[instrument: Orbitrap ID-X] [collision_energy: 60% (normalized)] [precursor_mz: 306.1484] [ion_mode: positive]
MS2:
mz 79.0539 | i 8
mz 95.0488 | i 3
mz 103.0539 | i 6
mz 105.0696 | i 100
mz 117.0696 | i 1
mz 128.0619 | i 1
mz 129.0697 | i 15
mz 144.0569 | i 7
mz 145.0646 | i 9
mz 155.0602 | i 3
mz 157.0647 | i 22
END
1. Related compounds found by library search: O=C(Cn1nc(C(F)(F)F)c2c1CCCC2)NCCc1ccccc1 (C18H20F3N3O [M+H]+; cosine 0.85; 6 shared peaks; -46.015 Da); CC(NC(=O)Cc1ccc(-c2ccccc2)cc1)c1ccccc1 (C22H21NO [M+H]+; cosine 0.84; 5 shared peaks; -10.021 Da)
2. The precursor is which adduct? [M+H]+
3. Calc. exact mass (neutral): 305.1416
4. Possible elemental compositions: C15H20ClN5 (+1.3 ppm), C20H19NO2 (-1.5 ppm), C7H18F3N7O3 (-3.9 ppm), C14H25Cl2N3 (-4.7 ppm); 14 CHNOPSFCl formulas within 5 ppm
5. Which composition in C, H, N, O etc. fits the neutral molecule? C20H19NO2
6. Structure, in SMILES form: c12ccccc1c(OCC(=O)NC(C)c1ccccc1)ccc2
